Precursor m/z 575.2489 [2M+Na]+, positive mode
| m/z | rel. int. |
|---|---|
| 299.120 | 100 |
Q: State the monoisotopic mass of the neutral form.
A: 276.1296
Q: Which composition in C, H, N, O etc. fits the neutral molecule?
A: C15H20N2OS
Q: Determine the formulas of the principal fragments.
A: 299.120 C15H20N2NaOS+
Q: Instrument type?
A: Bruker timsTOF Pro 2
Q: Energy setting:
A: 60 eV
Q: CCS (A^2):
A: 233.7
